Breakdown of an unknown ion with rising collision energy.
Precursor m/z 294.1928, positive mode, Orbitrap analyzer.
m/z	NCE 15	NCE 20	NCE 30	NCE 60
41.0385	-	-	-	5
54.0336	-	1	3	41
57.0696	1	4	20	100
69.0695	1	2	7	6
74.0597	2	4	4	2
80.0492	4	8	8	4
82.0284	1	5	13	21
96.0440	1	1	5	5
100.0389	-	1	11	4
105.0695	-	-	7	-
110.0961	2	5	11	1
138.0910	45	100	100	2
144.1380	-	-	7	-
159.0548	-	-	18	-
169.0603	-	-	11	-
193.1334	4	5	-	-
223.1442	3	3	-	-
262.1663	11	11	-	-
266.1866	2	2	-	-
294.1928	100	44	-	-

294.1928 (C14H24N5O2+) rules the low-energy spectrum, and 57.0696 (C4H9+) rules the high-energy one.
1. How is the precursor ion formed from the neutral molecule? [M+H]+
2. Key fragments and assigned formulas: 262.1663 C13H20N5O+; 138.0910 C8H12NO+; 110.0961 C7H12N+; 82.0284 C4H4NO+; 57.0696 C4H9+; 54.0336 C3H4N+
3. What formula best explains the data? C14H23N5O2
4. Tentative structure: o1cc(Cn2cc(CC(N)COC)nn2)nc1C(C)(C)C
